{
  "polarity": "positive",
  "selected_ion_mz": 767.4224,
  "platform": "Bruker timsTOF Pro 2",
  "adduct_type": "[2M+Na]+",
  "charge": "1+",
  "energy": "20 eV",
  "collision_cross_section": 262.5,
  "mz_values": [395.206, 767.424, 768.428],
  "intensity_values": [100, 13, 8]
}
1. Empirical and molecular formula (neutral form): C20H28N4O3
2. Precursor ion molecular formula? C40H56N8NaO6+
3. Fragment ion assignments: 395.206 C20H28N4NaO3+
